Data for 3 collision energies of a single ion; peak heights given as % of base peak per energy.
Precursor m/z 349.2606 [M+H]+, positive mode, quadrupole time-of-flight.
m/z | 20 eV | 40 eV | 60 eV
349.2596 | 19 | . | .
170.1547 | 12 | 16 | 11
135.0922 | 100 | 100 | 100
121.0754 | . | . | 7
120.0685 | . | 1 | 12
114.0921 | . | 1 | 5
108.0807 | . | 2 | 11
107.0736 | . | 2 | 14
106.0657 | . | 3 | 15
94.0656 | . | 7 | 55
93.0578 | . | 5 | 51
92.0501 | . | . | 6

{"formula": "C19H32N4O2", "smiles": "CC1CN(C(C(=O)NCc2ccc(N(C)C)nc2)C(C)C)CC(C)O1"}
